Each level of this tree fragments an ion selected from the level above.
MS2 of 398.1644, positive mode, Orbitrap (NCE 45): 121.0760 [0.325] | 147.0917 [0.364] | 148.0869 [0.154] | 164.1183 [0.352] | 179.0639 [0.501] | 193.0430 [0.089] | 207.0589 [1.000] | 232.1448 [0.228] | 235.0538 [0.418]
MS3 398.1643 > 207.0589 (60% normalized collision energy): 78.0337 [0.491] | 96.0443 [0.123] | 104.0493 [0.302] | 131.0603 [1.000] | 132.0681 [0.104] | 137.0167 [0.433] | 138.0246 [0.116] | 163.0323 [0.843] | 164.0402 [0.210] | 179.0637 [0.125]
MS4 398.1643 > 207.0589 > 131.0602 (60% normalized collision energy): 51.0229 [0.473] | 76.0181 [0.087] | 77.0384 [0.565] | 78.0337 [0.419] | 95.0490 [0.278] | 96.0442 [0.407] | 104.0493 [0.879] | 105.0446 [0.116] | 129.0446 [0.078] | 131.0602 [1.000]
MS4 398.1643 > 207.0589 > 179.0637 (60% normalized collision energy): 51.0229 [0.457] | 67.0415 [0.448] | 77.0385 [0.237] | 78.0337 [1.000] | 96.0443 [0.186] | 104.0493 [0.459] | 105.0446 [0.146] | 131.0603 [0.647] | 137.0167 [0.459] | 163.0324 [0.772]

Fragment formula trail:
C20H24N5O2S+ -(C10H13N3O)-> C10H11N2OS+ -(C2H4OS)-> C8H7N2+
C20H24N5O2S+ -(C10H13N3O)-> C10H11N2OS+ -(CO)-> C9H11N2S+
Q: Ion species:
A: [M+H]+
Q: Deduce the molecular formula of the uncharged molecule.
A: C20H23N5O2S
Q: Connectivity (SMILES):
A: O=C(CCCN1C(=O)CSc2ncccc21)N1CCN(c2ccccn2)CC1
Q: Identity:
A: 1-{4-OXO-4-[4-(PYRIDIN-2-YL)PIPERAZIN-1-YL]BUTYL}-1H,2H,3H-PYRIDO[2,3-B][1,4]THIAZIN-2-ONE
